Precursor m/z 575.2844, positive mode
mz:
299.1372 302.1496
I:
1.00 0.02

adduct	[2M+Na]+
formula	C15H20N2O3
fragments	299.1372 C15H20N2NaO3+
instrument	Bruker timsTOF Pro 2
collision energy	20/40/60 eV combined
ccs	288.0
